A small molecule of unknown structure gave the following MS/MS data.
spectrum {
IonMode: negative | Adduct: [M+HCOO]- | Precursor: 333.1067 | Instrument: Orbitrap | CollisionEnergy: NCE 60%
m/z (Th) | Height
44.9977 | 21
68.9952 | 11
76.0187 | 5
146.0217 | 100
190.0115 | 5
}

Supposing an [M+HCOO]- ion, M works out to 333.1067 - 44.9982 = 288.1085 Da.
Got 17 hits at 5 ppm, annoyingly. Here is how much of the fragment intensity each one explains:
C13H15F3N2O2 -0.2 ppm, 97%
C8H21N2O7P -0.5 ppm, 88%
C11H12N8O2 +0.6 ppm, 92%
C8H13FN8O3 -3.4 ppm, 89%
Peak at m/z 68.9952: consistent with CF3- from C13H15F3N2O2, impossible for C11H12N8O2.
Chosen: C13H15F3N2O2. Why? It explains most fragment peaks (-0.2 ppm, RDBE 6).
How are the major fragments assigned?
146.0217 C6H3F3N-, loss of C8H13NO4
76.0187 C5H2N-, loss of C9H14F3NO4
68.9952 CF3-, loss of C13H16N2O4
Result: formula C13H15F3N2O2, SMILES O=C(NCC1CCCOC1)c1ccc(C(F)(F)F)nc1
